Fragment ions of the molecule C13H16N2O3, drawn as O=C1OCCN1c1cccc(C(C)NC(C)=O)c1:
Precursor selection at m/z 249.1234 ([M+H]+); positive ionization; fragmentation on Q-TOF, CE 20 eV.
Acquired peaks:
118.0643 [4] (C8H8N+)
184.0402 [6] (C11H6NO2+)
190.0875 [100] (C11H12NO2+)
191.0847 [9] (C10H11N2O2+)
Ion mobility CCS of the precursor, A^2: 152.0
